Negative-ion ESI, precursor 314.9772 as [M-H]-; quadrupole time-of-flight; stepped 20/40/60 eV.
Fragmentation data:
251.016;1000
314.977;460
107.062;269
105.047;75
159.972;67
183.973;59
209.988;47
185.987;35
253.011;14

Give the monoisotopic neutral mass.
315.9840
Product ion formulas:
107.062 C6H7N2-; 105.047 C6H5N2-
Formula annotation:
C12H10Cl2N2O2S
Total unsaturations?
8
Title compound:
3,4-dichloro-N-(4-methylpyridin-2-yl)benzene-1-sulfonamide
SMILES:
c1cc(S(=O)(=O)Nc2cc(C)ccn2)cc(Cl)c1Cl
